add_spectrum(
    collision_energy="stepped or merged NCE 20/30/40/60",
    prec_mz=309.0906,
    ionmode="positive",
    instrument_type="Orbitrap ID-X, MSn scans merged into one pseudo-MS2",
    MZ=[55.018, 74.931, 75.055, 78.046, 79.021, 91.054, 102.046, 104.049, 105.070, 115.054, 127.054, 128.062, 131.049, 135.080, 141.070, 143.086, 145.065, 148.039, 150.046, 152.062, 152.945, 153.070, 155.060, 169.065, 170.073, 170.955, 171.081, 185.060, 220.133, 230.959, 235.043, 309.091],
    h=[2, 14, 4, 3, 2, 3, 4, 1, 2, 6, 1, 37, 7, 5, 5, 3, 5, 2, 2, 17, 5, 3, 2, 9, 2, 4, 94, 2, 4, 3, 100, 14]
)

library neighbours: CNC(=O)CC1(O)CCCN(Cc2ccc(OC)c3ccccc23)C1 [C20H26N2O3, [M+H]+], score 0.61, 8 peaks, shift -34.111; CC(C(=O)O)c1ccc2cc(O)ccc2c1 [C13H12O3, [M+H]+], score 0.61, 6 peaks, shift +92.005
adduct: [M+H]+
formula: C14H16N2O4S
fragments: 235.043 C12H11O3S+; 171.081 C12H11O+; 128.062 C10H8+
diagnostic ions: 91.054 = benzyl/tropylium
groups: sulfone, urea, benzene ring
smiles: CN1C(=O)NC2c3ccccc3OC13CCCS(=O)(=O)C23
